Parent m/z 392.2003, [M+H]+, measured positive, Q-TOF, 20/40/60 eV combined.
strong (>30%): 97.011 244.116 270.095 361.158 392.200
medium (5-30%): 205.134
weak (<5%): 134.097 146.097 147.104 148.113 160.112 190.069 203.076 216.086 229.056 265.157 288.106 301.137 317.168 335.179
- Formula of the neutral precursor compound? C20H29N3O3S
- Best-matching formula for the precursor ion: C20H30N3O3S+
- Exercise: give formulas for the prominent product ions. 361.158 C19H25N2O3S+, 301.137 C17H21N2OS+, 205.134 C12H17N2O+, 148.113 C10H14N+, 97.011 C5H5S+
- Losses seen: CH5N (methylamine) to 361.158
- Functional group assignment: amide; alcohol; tertiary amine; piperidine; thiophene
- Best-matching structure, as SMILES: CNC(=O)c1ccc(C2CCCCN2CC(O)COCc2cccs2)n1C
- Structure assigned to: 5-(1-{2-hydroxy-3-[(thiophen-2-yl)methoxy]propyl}piperidin-2-yl)-N,1-dimethyl-1H-pyrrole-2-carboxamide
